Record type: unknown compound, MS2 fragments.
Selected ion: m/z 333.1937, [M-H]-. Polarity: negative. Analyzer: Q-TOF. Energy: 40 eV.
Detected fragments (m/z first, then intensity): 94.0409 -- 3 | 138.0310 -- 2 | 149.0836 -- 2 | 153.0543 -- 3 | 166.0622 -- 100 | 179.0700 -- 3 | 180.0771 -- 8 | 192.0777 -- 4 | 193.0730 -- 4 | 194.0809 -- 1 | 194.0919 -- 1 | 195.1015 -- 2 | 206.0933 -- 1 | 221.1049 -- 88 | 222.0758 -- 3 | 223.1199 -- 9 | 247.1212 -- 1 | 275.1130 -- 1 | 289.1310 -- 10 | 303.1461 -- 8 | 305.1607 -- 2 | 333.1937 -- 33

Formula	C17H26N4O3
Name	ethyl 3-[1-(2-ethyl-2-methylbut-3-enoyl)piperidin-4-yl]-1H-1,2,4-triazole-5-carboxylate
Smiles	C=CC(C)(CC)C(=O)N1CCC(c2nc(C(=O)OCC)n[nH]2)CC1
